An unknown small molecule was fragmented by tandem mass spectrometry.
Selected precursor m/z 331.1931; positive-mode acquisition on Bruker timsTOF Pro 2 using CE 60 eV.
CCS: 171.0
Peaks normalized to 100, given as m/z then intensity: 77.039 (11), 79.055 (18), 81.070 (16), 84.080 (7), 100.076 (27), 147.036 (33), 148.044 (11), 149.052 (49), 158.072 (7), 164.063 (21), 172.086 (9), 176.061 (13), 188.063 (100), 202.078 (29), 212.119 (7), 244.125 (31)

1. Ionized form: [M+H]+
2. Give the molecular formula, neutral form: C18H23FN4O
3. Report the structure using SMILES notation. Fc1cccc2ncnc(N3CCCCC3CN3CCOCC3)c12
4. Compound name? 5-fluoro-4-{2-[(morpholin-4-yl)methyl]piperidin-1-yl}quinazoline
